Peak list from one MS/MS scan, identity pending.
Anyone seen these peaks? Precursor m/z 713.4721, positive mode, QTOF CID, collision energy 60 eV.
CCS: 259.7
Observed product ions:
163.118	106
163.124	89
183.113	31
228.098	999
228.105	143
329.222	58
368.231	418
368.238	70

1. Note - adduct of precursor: [2M+Na]+
2. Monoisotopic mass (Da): 345.2416
3. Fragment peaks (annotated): 368.231 C20H31N3NaO2+; 329.222 C20H29N2O2+; 163.124 C10H15N2+
4. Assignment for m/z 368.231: C20H31N3NaO2+
5. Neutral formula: C20H31N3O2
6. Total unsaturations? 7
7. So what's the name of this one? 9-methyl-N-({3-[(propan-2-yloxy)methyl]phenyl}methyl)-3,9-diazabicyclo[4.2.1]nonane-3-carboxamide
8. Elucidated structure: C1CC2CCN(C(=O)NCc3cccc(COC(C)C)c3)CC1N2C
